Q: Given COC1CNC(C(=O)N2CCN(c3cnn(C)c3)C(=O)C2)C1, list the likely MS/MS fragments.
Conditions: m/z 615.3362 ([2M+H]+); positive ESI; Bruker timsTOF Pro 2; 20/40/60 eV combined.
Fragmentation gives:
# mass/charge|Abundance
68.0501|6
100.0758|45
181.1099|13
211.1065|7
308.1722|100
Ion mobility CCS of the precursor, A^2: 235.3
